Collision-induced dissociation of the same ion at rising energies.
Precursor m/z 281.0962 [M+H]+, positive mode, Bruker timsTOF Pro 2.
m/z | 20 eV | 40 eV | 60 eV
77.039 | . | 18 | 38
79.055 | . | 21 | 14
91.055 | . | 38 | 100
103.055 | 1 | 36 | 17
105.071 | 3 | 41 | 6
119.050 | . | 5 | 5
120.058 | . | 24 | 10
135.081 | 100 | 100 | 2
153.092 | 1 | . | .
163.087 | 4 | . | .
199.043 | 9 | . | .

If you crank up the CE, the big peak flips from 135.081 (C9H11O+) to 91.055 (C7H7+).
1. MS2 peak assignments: 135.081 C9H11O+; 120.058 C8H8O+; 105.071 C8H9+; 103.055 C8H7+; 91.055 C7H7+; 77.039 C6H5+
2. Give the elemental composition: C13H16N2O3S
3. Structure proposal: c1cn(S(=O)(=O)c2cc(OC)c(C)cc2C)nc1C
4. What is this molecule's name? 1-(5-methoxy-2,4-dimethylbenzenesulfonyl)-3-methyl-1H-pyrazole
